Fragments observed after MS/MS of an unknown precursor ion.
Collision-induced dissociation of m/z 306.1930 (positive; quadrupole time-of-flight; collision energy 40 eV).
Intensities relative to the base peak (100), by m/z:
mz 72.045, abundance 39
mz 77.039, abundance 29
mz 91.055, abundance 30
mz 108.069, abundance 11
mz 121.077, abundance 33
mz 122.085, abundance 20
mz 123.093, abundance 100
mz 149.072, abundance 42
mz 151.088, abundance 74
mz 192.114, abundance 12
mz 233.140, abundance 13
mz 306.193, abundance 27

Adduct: [M+H]+
Formula: C15H23N5O2
Groups: amide; urea; piperazine
Smiles: n1nc(C)c(C(=O)N2CCN(C(=O)N(C)C)CC2)cc1CC
Name: 4-(6-ethyl-3-methylpyridazine-4-carbonyl)-N,N-dimethylpiperazine-1-carboxamide
